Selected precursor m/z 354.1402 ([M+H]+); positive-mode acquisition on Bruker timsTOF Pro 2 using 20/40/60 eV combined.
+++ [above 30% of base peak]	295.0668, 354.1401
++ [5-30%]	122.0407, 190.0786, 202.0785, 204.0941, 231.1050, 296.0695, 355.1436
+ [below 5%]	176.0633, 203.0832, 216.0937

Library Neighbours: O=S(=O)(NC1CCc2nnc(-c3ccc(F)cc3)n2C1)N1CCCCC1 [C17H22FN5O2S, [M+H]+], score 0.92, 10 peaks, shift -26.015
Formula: C15H20FN5O2S
Fragments: 295.0668 C12H12FN4O2S+, 231.1050 C12H12FN4+, 216.0937 C12H11FN3+, 204.0941 C11H11FN3+, 202.0785 C11H9FN3+, 190.0786 C10H9FN3+, 176.0633 C9H7FN3+
Rdbe: 8
Smiles: CCN(C)S(=O)(=O)NC1CCc2nnc(-c3ccc(F)cc3)n2C1
